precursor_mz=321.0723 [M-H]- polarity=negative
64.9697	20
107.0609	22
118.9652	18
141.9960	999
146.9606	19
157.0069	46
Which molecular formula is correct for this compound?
C15H18N2O2S2
Annotated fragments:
157.0069 C5H5N2O2S-; 141.9960 C5H4NO2S-
Annotation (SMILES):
O=S(=O)(NCC1(c2ccsc2)CCCC1)c1cccnc1
Instrument:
Orbitrap ID-X
Which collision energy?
NCE 60
